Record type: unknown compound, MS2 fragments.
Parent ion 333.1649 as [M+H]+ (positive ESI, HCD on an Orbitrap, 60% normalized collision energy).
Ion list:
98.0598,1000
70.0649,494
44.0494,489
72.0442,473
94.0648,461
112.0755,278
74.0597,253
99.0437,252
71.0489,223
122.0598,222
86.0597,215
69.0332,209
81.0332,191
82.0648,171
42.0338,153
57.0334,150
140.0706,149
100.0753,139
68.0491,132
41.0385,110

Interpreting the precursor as [M+H]+ gives M = 333.1649 - 1.0073, i.e. 332.1576 Da.
25 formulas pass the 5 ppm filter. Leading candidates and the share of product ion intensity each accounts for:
C15H25FN2O3S +1.9 ppm, 100%
C14H24N2O7 -2.2 ppm, 100%
C15H28N2O2S2 -4.8 ppm, 100%
Rather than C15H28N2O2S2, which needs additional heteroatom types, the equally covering C14H24N2O7 is selected (-2.2 ppm, RDBE 4).
Annotated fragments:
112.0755 C6H10NO+, loss of C8H15NO6
99.0437 C5H7O2+, loss of C9H18N2O5
98.0598 C5H8NO+, loss of C9H17NO6
94.0648 C6H8N+, loss of C8H17NO7
74.0597 C3H8NO+, loss of C11H17NO6
72.0442 C3H6NO+, loss of C11H19NO6
71.0489 C4H7O+, loss of C10H18N2O6
70.0649 C4H8N+, loss of C10H17NO7
44.0494 C2H6N+, loss of C12H19NO7
Substructure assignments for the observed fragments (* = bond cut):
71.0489 *C(=O)CC(*)C
Superclass/class: Dioxanes / 1,4-dioxanes
Which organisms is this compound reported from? Streptomyces spectabilis, Streptomyces netropsis and others
Answer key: Spectinomycin (C14H24N2O7); SMILES CNC1C(O)C(NC)C2OC3(O)C(=O)CC(C)OC3OC2C1O
